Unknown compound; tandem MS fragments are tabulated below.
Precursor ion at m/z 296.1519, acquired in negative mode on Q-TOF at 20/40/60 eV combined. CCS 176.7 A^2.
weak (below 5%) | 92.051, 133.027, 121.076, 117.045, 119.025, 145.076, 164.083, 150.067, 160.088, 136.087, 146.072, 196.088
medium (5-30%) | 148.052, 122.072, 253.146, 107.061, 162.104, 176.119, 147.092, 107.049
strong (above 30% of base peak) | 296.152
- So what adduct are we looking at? [M-H]-
- Based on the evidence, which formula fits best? C16H19N5O
- Propose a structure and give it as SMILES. CCc1ncc(NC(=O)N(Cc2ccccn2)C2CC2)cn1
- Proposed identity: 1-cyclopropyl-3-(2-ethylpyrimidin-5-yl)-1-[(pyridin-2-yl)methyl]urea
